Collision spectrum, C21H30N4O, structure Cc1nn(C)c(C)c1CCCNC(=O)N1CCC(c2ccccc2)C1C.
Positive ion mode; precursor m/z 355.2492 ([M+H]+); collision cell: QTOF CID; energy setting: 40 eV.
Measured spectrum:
strong (>30%): 117.070 145.101 160.112 194.129
medium (5-30%): 91.055 105.071 123.092 130.078 131.086 143.086 151.124 159.081 162.128 188.108
weak (<5%): 129.070 145.065
